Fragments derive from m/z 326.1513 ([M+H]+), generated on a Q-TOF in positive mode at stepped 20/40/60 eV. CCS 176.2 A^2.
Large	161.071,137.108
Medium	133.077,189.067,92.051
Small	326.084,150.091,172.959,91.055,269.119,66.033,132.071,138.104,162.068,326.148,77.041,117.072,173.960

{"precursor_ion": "C18H20N3O3+", "fragments": "189.067 C10H9N2O2+, 161.071 C9H9N2O+, 150.091 C9H12NO+, 133.077 C8H9N2+, 92.051 C6H6N+", "formula": "C18H19N3O3", "groups": "amide; alcohol; benzene ring; imidazole", "smiles": "Cn1c(=O)n(CC(=O)Nc2ccc(CCO)cc2)c2ccccc21"}
